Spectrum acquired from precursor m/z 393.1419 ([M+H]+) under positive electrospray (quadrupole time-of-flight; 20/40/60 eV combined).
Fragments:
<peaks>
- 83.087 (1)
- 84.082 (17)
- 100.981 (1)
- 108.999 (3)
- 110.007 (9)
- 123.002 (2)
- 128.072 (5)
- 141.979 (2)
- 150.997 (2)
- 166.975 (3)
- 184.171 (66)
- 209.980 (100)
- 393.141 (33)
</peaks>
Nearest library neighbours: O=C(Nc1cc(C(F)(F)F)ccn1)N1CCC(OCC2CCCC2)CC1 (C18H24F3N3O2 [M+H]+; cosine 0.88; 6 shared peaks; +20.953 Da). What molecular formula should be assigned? C18H24N4O2S2. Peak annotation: 209.980 C7H4N3OS2+, 184.171 C11H22NO+, 84.082 C5H10N+. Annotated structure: O=C(Nc1nnc(-c2ccsc2)s1)N1CCC(OCC2CCCC2)CC1.
